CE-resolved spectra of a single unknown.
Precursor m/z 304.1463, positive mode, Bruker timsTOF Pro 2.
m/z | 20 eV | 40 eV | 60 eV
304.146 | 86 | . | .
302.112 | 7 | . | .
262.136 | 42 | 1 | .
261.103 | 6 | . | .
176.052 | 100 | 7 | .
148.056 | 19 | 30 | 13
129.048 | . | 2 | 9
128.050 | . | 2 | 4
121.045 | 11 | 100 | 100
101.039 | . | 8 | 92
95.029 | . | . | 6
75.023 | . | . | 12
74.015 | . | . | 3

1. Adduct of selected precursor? [M+H]+
2. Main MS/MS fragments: 262.136 C14H17FN3O+; 176.052 C10H7FNO+; 148.056 C9H7FN+; 75.023 C6H3+
3. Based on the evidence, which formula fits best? C16H18FN3O2
4. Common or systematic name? 1-(4-{[2-(3-fluorophenyl)-1,3-oxazol-4-yl]methyl}piperazin-1-yl)ethan-1-one
5. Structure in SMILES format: CC(=O)N1CCN(Cc2coc(-c3cccc(F)c3)n2)CC1
